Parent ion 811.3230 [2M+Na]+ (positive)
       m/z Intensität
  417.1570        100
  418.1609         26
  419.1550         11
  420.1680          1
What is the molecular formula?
C18H26N4O4S
Q: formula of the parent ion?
C36H52N8NaO8S2+
Which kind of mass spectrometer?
Bruker timsTOF Pro 2
Collision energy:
20 eV
Collision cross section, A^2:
269.5
